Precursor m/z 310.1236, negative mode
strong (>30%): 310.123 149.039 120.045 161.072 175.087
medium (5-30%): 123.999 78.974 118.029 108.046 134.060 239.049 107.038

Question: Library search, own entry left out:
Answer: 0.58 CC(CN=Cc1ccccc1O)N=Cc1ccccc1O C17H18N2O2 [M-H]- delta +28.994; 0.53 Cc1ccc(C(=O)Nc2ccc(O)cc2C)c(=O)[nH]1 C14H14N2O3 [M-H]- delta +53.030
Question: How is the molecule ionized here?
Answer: [M-H]-
Question: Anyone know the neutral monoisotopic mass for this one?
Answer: 311.1304
Question: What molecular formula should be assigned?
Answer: C14H21N3O3S
Question: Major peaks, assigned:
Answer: 175.087 C10H11N2O-, 161.072 C9H9N2O-, 149.039 C4H9N2O2S-, 134.060 C8H8NO-, 120.045 C7H6NO-, 118.029 C7H4NO-, 108.046 C6H6NO-, 78.974 HNO2S-
Question: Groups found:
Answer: phenol; aniline nitrogen; sulfonamide; benzene ring; piperazine; pyrrolidine
Question: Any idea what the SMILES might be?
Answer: C1CCN(S(=O)(=O)N2CCN(c3ccccc3O)CC2)C1
Question: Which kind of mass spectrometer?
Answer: Bruker timsTOF Pro 2
Question: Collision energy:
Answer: stepped 20/40/60 eV
Question: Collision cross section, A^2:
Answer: 168.3
